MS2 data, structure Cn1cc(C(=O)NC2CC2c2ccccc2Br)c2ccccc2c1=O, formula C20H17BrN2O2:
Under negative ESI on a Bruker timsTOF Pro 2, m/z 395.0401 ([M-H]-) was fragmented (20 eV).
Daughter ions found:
| mz | Abund % |
| ---: | ---: |
| 395.041 | 100 |
| 207.978 | 86 |
| 78.918 | 55 |
| 213.067 | 50 |
| 158.060 | 35 |
| 235.970 | 12 |
| 192.965 | 11 |
| 377.035 | 8 |
| 338.018 | 5 |
| 198.046 | 5 |
| 174.056 | 4 |
CCS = 200.0
